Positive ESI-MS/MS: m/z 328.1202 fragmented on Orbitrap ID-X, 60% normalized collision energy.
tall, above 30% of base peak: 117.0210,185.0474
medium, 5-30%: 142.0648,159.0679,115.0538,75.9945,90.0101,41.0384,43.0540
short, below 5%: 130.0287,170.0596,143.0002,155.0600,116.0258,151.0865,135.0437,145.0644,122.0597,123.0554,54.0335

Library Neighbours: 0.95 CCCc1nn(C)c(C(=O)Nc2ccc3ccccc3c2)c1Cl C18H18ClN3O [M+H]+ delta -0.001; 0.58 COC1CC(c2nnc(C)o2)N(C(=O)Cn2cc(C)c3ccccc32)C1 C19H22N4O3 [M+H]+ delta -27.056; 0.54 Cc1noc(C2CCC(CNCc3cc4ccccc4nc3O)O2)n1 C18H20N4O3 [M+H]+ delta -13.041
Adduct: [M+H]+
Formula: C18H18ClN3O
Fragments: 185.0474 C8H10ClN2O+, 170.0596 C11H8NO+, 159.0679 C7H12ClN2+, 142.0648 C10H8N+, 130.0287 C8H4NO+, 117.0210 C4H6ClN2+, 43.0540 C3H7+, 41.0384 C3H5+
Groups: amide; benzene ring; pyrazole; aryl chloride
Smiles: CCCc1nn(C)c(C(=O)Nc2cccc3ccccc23)c1Cl
